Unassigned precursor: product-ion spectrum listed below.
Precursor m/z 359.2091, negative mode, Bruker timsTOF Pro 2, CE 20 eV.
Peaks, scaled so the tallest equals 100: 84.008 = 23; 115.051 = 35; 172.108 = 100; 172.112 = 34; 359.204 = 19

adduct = [M-H]-
formula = C19H28N4O3
groups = urea, benzene ring, morpholine
smiles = CNC(=O)NCC1CN(C(=O)NCC2(c3ccccc3)CCC2)CCO1
name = 2-{[(methylcarbamoyl)amino]methyl}-N-[(1-phenylcyclobutyl)methyl]morpholine-4-carboxamide
